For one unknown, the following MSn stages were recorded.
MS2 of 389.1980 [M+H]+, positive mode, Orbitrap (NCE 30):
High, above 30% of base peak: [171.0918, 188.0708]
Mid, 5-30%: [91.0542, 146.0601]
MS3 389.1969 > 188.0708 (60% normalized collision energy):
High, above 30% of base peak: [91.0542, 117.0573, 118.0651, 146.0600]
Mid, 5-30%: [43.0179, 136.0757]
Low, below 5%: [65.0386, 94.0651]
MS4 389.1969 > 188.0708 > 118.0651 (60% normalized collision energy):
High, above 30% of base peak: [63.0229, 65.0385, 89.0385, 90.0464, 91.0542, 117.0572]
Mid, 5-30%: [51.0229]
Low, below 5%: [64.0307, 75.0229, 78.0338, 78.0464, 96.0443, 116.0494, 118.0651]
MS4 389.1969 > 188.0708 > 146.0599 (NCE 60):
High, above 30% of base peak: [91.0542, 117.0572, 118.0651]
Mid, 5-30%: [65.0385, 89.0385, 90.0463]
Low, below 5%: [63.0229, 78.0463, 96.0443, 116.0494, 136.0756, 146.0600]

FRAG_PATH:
C23H25N4O2+ -(C12H15N3)-> C11H10NO2+ -(C3H2O2)-> C8H8N+
C23H25N4O2+ -(C12H15N3)-> C11H10NO2+ -(C2H2O)-> C9H8NO+
{"formula": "C23H24N4O2", "smiles": "CC(=O)N1CCc2cc(C(=O)N(C)Cc3nccn3Cc3ccccc3)ccc21"}
